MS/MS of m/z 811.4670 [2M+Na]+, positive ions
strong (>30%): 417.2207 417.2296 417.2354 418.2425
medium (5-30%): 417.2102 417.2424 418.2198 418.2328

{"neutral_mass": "394.2369", "formula": "C23H30N4O2", "instrument": "Bruker timsTOF Pro 2", "collision_energy": "40 eV"}
